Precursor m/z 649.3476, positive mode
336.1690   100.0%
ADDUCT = [2M+Na]+
NEUTRAL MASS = 313.1790
FORMULA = C18H23N3O2
INSTRUMENT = Bruker timsTOF Pro 2
COLLISION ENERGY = 20 eV
CCS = 243.2
